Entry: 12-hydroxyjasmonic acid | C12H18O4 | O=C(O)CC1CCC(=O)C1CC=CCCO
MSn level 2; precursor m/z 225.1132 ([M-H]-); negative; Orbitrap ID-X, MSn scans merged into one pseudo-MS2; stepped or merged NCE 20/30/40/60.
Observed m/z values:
SHORT, <5%: 97.0657 [C6H9O-] / 165.0916 [C10H13O2-]
MEDIUM, 5-30%: 41.0029 [C2HO-] / 135.0814 [C9H11O-] / 147.0813 [C10H11O-]
TALL, >30%: 59.0134 [C2H3O2-] / 225.1124 [C12H17O4-]
